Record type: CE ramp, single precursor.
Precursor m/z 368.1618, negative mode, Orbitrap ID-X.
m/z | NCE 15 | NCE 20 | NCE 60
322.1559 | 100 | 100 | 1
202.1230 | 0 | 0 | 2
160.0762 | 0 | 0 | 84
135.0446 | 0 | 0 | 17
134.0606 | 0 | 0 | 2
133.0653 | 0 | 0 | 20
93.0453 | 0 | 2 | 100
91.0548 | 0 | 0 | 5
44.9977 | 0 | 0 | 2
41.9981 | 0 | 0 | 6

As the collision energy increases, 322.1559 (C19H20N3O2-) gives way to 93.0453 (C5H5N2-) as the dominant ion.
1. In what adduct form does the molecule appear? [M+HCOO]-
2. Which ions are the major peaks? 322.1559 C19H20N3O2-; 160.0762 C10H10NO-; 133.0653 C9H9O-; 93.0453 C5H5N2-
3. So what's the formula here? C19H21N3O2
4. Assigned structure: Cc1ccc(C(=O)N2CCCC(C(=O)Nc3ccncc3)C2)cc1
